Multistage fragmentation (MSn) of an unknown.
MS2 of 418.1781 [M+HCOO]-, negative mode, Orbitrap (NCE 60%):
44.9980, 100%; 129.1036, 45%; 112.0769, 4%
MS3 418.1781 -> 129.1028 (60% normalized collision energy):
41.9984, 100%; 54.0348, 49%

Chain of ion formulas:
C21H25FN3O5- -(C15H12FNO4)-> C6H13N2O-
1. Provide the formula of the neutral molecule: C20H24FN3O3
2. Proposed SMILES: CCCNC(=O)C(C)NC(=O)NCc1cccc(Oc2ccccc2F)c1
3. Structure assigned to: 2-[({[3-(2-fluorophenoxy)phenyl]methyl}carbamoyl)amino]-N-propylpropanamide
